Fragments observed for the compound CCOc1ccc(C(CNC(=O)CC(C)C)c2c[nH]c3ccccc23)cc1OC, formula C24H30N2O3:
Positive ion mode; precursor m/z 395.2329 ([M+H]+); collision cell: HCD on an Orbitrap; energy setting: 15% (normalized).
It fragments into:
+++, > 30 % at m/z 194.1175, 278.1749.
++, 5–30 % at m/z 243.1490.
+, ≤ 5 % at m/z 159.0917.
